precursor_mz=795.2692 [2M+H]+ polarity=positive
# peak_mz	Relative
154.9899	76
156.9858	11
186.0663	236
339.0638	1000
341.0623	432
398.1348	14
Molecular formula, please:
C20H20ClN5O2
Best-matching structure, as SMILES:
CCCNC(=O)c1ccc(NC(=O)c2cncc(-c3cnn(C)c3)c2)cc1Cl
Instrument:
Bruker timsTOF Pro 2
Collision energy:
60 eV
CCS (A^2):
279.7
